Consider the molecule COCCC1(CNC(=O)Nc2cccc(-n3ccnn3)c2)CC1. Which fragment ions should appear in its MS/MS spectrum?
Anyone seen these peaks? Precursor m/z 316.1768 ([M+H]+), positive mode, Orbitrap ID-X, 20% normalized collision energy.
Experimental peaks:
{"ions": [[69.0697, 5], [71.0490, 4], [81.0697, 17], [95.0854, 14], [98.0963, 100], [113.0960, 10], [124.0757, 2], [130.1226, 11], [133.0760, 4], [159.0552, 6], [161.0821, 46], [187.0616, 5], [204.0881, 15], [284.1509, 7], [316.1765, 3]]}
